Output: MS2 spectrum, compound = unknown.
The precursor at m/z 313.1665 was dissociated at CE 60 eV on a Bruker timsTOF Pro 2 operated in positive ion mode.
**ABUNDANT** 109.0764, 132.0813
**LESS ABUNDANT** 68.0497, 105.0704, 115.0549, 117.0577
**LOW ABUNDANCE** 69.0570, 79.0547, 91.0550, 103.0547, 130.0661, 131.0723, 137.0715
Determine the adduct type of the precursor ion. [M+H]+
Ion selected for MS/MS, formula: C17H21N4O2+
Assigned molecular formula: C17H20N4O2
Notes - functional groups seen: amide, benzene ring, pyrazole
2D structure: Cc1n[nH]c(C)c1CC(=O)N1CCc2ccccc2C1C(N)=O
